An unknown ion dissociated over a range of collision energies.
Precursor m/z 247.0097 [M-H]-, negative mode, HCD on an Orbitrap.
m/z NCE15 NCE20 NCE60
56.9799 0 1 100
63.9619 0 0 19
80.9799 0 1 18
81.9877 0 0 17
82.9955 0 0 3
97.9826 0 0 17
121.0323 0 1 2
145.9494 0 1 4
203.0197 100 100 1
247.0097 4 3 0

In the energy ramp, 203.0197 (C8H11O2S2-) starts as the base peak and 56.9799 (C2HS-) ends as it.
What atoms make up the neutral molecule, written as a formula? C9H12O4S2
Identify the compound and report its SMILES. CC(C)(C)S(=O)(=O)c1ccc(C(=O)O)s1
